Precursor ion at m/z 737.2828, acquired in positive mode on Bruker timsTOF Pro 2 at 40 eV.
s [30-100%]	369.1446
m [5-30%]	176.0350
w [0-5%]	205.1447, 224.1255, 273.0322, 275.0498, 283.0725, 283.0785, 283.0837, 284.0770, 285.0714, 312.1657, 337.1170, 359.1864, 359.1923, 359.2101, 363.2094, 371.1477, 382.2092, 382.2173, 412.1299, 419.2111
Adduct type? [2M+H]+
Neutral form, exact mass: 368.1372
What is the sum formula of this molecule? C20H20N2O5
What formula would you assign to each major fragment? 369.1446 C20H21N2O5+; 176.0350 C9H6NO3+
Any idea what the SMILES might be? COc1cc2c(cc1OC)CN(C(=O)c1cccc3c1oc(=O)n3C)CC2
